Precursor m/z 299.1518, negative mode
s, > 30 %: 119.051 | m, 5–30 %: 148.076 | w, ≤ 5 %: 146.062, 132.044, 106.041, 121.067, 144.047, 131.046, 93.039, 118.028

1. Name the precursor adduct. [M-H]-
2. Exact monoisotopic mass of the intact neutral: 300.1586
3. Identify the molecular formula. C16H20N4O2
4. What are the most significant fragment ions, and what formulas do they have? 148.076 C9H10NO-; 146.062 C9H8NO-; 132.044 C8H6NO-; 119.051 C8H7O-
5. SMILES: Cn1cc(CCNC(=O)N2CCc3ccc(O)cc3C2)cn1
6. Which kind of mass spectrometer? Bruker timsTOF Pro 2
7. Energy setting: 60 eV
8. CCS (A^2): 167.4
